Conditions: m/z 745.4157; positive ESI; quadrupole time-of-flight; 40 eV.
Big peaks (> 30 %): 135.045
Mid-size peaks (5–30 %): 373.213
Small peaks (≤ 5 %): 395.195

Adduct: [2M+H]+
Neutral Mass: 372.2049
Formula: C21H28N2O4
Fragments: 373.213 C21H29N2O4+; 135.045 C8H7O2+
Smiles: CN1CCC(C(=O)N(Cc2ccc3c(c2)OCO3)C2CCCCC2)CC1=O
Name: N-[(1,3-dioxaindan-5-yl)methyl]-N-cyclohexyl-1-methyl-2-oxopiperidine-4-carboxamide
